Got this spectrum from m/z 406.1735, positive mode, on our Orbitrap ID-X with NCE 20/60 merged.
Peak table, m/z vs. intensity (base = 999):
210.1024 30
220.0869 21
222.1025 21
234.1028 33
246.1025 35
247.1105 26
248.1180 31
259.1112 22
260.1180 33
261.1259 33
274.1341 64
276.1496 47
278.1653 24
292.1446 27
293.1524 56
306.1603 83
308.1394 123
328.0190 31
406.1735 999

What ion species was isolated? [M+H]+. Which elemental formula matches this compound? C21H22F3N3O2. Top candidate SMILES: COc1ccc(-c2c(C#N)c(N)nc3c2CCCCC3)cc1COCC(F)(F)F.
